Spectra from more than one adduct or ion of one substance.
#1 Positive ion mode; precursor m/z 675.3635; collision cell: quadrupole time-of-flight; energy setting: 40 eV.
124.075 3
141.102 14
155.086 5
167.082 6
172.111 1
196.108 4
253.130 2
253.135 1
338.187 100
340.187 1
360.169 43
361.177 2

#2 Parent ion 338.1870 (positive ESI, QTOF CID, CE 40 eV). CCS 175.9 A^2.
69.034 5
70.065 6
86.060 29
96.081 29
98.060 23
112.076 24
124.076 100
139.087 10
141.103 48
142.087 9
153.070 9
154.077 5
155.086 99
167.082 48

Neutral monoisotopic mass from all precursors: 337.1781 from 675.3635 as [2M+H]+; 337.1797 from 338.1870 as [M+H]+.
FORMULA	C20H23N3O2
FRAGMENTS	from the [2M+H]+ precursor, 338.187 C20H24N3O2+; 196.108 C9H14N3O2+; 167.082 C8H11N2O2+; 155.086 C12H11+; 141.102 C7H13N2O+
SMILES	O=C(NCCc1cccc2ccccc12)N1CC(N2CCCC2=O)C1
NAME	N-[2-(naphthalen-1-yl)ethyl]-3-(2-oxopyrrolidin-1-yl)azetidine-1-carboxamide
